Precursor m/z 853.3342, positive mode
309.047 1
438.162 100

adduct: [2M+Na]+
formula: C19H24F3N3O4
instrument: Bruker timsTOF Pro 2
collision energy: 40 eV
ccs: 280.0
